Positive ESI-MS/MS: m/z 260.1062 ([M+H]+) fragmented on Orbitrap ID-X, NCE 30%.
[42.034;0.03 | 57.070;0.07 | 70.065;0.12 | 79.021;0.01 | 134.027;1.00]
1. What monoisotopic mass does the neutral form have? 259.0991
2. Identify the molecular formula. C10H17N3O3S
3. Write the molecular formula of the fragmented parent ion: C10H18N3O3S+
4. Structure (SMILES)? CC(C)(C)c1nc(CN2CCCS2(=O)=O)no1
